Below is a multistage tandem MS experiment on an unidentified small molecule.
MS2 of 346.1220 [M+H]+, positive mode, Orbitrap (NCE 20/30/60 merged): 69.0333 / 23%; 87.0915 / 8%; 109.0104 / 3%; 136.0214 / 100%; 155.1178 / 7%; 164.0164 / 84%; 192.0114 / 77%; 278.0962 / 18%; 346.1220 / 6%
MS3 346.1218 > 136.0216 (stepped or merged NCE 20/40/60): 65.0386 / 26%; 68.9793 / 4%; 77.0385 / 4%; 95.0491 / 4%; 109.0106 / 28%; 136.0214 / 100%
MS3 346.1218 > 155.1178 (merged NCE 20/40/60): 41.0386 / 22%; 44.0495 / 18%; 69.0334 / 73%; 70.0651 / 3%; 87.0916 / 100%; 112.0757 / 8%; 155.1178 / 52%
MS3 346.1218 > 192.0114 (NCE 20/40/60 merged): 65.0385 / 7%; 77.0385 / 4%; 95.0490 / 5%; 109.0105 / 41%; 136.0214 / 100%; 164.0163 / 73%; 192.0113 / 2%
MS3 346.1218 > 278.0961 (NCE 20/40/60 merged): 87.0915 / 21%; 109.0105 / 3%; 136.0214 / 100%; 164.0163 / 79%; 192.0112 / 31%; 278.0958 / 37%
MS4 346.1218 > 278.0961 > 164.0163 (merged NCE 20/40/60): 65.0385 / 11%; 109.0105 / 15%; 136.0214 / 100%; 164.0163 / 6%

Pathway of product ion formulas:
C17H20N3O3S+ -(C10H14N2O3)-> C7H6NS+
C17H20N3O3S+ -(C9H5NO2S)-> C8H15N2O+
C17H20N3O3S+ -(C8H14N2O)-> C9H6NO2S+
C17H20N3O3S+ -(C4H4O)-> C13H16N3O2S+ -(C5H10N2O)-> C8H6NOS+
Assigned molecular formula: C17H19N3O3S. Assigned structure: O=C(Cn1c(=O)sc2ccccc21)N1CCN(C(=O)C2CC2)CC1.
